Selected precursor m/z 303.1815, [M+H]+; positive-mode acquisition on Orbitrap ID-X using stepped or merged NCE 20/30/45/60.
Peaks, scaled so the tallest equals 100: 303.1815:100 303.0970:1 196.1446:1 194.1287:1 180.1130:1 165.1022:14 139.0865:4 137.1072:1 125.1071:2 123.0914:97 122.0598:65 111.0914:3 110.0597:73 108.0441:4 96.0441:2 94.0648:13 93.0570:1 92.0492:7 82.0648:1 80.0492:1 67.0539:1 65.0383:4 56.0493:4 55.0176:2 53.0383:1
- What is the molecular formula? C16H22N4O2
- Resolved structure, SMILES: COc1ncccc1CNC(=O)CCc1c(C)nn(C)c1C
- Proposed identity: N-[(2-METHOXYPYRIDIN-3-YL)METHYL]-3-(1,3,5-TRIMETHYL-1H-PYRAZOL-4-YL)PROPANAMIDE
